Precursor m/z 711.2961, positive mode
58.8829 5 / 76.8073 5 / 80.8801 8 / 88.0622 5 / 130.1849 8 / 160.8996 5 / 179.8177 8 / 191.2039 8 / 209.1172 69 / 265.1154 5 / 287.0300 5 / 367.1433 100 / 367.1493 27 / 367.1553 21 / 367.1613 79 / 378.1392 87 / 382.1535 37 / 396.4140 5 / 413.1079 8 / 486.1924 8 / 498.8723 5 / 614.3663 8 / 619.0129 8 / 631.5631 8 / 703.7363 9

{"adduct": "[2M+Na]+", "formula": "C19H21FN2O3", "groups": "amide; alcohol; benzene ring; pyridine; piperidine; aryl fluoride", "smiles": "O=C(C(O)Cc1ccccc1)N1CCC(Oc2ncccc2F)CC1", "instrument": "Bruker timsTOF Pro 2", "collision_energy": "40 eV", "ccs": "269.0"}
